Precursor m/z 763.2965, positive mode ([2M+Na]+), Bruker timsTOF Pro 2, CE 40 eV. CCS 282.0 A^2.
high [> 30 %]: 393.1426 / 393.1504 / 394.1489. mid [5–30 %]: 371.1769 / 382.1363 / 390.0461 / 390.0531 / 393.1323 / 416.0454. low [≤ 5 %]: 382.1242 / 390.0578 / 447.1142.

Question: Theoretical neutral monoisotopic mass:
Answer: 370.1542
Question: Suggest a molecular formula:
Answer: C21H18N6O
Question: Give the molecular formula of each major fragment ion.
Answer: 393.1426 C21H18N6NaO+
